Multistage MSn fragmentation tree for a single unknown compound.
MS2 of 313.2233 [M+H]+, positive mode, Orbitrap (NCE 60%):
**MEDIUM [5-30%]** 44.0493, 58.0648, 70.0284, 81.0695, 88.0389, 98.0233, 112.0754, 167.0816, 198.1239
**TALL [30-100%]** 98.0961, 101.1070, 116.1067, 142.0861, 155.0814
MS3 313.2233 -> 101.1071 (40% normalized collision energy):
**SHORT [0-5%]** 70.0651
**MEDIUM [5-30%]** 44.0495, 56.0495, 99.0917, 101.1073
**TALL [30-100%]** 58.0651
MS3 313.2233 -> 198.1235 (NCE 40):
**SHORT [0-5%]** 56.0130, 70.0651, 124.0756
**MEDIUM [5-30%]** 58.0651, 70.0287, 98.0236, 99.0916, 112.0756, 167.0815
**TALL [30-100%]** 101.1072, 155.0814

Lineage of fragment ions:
C15H29N4O3+ -(C10H16N2O3)-> C5H13N2+
C15H29N4O3+ -(C6H13NO)-> C9H16N3O2+
Formula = C15H28N4O3
Smiles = CN1CCN(C(=O)CCNC(=O)N2CCCC(CO)C2)CC1
